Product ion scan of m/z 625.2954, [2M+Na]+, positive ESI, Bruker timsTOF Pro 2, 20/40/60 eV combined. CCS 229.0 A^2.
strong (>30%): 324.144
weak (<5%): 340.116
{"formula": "C15H19N5O2", "fragments": "324.144 C15H19N5NaO2+"}
